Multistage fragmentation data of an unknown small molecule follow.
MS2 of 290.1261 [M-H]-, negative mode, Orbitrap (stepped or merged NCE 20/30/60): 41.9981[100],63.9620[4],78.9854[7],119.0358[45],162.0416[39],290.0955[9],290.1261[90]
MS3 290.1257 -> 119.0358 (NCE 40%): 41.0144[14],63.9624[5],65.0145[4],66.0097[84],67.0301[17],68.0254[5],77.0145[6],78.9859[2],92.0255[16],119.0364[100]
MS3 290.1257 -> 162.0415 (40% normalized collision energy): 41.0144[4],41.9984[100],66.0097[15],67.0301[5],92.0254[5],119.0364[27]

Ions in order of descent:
C13H16N5O3- -(C8H13NO3)-> C5H3N4-
C13H16N5O3- -(C7H12O2)-> C6H4N5O-
Formula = C13H17N5O3
Smiles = CCC(CC)(CNC(=O)c1nc2ncccn2n1)C(=O)O
